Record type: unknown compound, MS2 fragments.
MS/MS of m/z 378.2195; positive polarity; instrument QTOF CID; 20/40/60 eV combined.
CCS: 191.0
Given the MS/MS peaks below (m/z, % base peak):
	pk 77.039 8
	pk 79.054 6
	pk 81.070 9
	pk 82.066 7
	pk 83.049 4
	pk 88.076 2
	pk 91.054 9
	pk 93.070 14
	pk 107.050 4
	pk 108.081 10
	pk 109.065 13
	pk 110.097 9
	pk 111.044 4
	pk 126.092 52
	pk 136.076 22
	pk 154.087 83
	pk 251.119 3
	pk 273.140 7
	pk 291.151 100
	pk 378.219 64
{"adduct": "[M+H]+", "precursor_ion": "C20H29FN3O3+", "fragments": "291.151 C16H20FN2O2+; 136.076 C8H10NO+; 126.092 C7H12NO+; 109.065 C7H9O+; 108.081 C7H10N+; 93.070 C7H9+; 91.054 C7H7+; 81.070 C6H9+", "neutral_losses": "C4H9NO (morpholine) to 291.151", "formula": "C20H28FN3O3", "groups": "alcohol, tertiary amine, urea, benzene ring, morpholine, pyrrolidine, aryl fluoride", "smiles": "O=C(NCC(c1ccc(F)cc1)N1CCOCC1)N1CCC2CCC(O)C21"}
